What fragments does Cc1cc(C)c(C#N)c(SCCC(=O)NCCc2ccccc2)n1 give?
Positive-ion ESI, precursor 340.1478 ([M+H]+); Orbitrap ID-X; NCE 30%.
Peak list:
# Intense [> 30 %]
165.0478 [C8H9N2S+]	176.1068 [C11H14NO+]
# Moderate [5–30 %]
105.0695 [C8H9+]	122.0960 [C8H12N+]
